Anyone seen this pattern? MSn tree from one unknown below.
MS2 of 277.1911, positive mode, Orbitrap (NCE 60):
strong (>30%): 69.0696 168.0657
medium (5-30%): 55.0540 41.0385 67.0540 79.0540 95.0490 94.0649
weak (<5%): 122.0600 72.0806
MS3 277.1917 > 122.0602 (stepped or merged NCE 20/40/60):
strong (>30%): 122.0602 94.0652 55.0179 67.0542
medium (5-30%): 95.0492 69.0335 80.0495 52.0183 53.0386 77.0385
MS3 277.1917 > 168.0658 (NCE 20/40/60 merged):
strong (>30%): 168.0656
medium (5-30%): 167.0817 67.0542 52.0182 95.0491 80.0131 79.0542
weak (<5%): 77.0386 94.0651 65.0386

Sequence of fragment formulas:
C16H25N2O2+ -(C9H17NO)-> C7H8NO+
adduct	[M+H]+
formula	C16H24N2O2
smiles	CC1CCCCC1CNC(=O)c1noc2c1CCCC2
